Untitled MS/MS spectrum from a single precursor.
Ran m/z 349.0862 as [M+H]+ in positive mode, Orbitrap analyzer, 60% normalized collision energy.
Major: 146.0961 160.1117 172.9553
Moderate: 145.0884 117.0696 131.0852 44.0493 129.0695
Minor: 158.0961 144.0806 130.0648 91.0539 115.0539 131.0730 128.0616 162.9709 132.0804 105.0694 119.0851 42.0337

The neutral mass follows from [M+H]+ as 349.0862 - 1.0073 = 348.0789 Da.
My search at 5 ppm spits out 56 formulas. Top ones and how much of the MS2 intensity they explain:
C17H18ClN2O2P -1.5 ppm, 100%
C9H14ClFN10S -2.0 ppm, 100%
C18H18Cl2N2O -2.0 ppm, 100%
C12H15F2N4O4P -2.8 ppm, 100%
C13H15ClF2N4O3 -3.3 ppm, 100%
Fragment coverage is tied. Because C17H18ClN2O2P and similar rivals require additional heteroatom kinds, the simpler C18H18Cl2N2O is chosen (-2.0 ppm; RDBE 10).
Formulas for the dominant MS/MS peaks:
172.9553 C7H3Cl2O+, loss of C11H16N2
160.1117 C11H14N+, loss of C7H5Cl2NO
158.0961 C11H12N+, loss of C7H7Cl2NO
146.0961 C10H12N+, loss of C8H7Cl2NO
145.0884 C10H11N+, loss of C8H8Cl2NO
131.0852 C10H11+, loss of C8H8Cl2N2O
129.0695 C10H9+, loss of C8H10Cl2N2O
117.0696 C9H9+, loss of C9H10Cl2N2O
44.0493 C2H6N+, loss of C16H13Cl2NO
Which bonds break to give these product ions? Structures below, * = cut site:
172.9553 *C(=O)c1ccc(Cl)c(Cl)c1
160.1117 *CC1c2ccccc2CCN1C
158.0961 *CC1c2ccccc2CCN1C
146.0961 *C1c2ccccc2CCN1C
The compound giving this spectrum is BPR1M97, C18H18Cl2N2O, SMILES c1cccc2c1CCN(C)C2CNC(=O)c1ccc(Cl)c(Cl)c1.
